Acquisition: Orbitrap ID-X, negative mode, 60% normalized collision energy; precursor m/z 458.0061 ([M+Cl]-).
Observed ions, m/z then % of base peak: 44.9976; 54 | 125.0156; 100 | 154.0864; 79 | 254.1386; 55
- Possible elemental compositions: C16H12F2N5O3PS (+0.1 ppm), C19H18ClNO4S2 (+0.3 ppm), C15H19FNO6PS2 (-2.0 ppm), C14H19Cl2N5O2S2 (+2.3 ppm); 134 CHNOPSFCl formulas within 5 ppm
- Elemental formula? C19H18ClNO4S2
- Candidate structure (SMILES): O=C(NCCc1cccs1)c1ccc(CS(=O)(=O)Cc2ccccc2Cl)o1
